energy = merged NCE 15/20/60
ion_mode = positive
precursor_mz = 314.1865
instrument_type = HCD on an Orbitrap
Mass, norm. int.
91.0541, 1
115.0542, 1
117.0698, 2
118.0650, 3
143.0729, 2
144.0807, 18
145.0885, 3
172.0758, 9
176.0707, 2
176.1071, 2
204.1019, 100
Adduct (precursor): [M+H]+. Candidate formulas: C9H25FN7O2P (+0.3 ppm), C18H23N3O2 (+0.6 ppm), C12H29Cl2N5 (-2.5 ppm), C10H27N5O4S (+2.7 ppm); 13 CHNOPSFCl formulas within 5 ppm. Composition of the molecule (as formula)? C18H23N3O2. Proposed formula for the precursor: C18H24N3O2+. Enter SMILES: COC1CCN(c2ccc(C(=O)NCCn3cccc3)cc2)C1.
